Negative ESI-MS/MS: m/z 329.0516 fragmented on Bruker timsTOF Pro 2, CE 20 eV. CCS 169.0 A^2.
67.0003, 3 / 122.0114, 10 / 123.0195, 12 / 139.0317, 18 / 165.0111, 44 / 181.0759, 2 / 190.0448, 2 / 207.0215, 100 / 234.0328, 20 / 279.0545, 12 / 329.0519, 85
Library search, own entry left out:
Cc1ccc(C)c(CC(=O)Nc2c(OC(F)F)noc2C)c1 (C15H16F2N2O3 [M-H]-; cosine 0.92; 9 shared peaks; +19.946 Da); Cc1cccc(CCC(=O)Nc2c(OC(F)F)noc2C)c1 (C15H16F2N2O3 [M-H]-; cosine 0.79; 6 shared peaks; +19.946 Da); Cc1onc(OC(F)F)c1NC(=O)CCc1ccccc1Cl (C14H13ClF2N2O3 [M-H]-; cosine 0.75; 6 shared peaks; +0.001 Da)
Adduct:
[M-H]-
Neutral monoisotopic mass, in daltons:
330.0583
Which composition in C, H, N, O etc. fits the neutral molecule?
C14H13ClF2N2O3
Main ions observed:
279.0545 C13H12ClN2O3-, 234.0328 C12H9ClNO2-, 165.0111 C9H6ClO-, 139.0317 C6H4FN2O-, 123.0195 C5H3N2O2-
Assigned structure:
Cc1cccc(CC(=O)Nc2c(OC(F)F)noc2C)c1Cl
